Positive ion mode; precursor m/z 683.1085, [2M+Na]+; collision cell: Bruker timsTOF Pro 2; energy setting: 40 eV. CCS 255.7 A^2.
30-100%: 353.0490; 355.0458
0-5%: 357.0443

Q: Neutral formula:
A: C17H15ClN2OS
